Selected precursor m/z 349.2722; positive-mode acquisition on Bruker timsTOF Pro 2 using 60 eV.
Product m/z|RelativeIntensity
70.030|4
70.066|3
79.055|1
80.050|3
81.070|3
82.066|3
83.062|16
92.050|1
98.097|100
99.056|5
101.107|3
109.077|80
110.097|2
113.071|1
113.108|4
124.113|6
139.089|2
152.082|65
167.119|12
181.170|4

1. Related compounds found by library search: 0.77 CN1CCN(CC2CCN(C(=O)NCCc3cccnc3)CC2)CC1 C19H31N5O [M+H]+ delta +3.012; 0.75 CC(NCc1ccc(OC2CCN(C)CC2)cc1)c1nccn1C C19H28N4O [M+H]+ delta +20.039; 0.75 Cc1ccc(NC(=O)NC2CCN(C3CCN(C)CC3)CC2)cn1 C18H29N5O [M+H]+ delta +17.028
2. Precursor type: [M+H]+
3. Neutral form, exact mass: 348.2638
4. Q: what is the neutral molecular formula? C18H32N6O
5. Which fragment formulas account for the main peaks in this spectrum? 167.119 C9H15N2O+, 152.082 C7H10N3O+, 124.113 C8H14N+, 113.108 C6H13N2+, 109.077 C6H9N2+, 99.056 C4H7N2O+, 98.097 C6H12N+, 83.062 C4H7N2+
6. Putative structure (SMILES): Cc1cnn(CCNC(=O)N2CCC(CN3CCN(C)CC3)CC2)c1
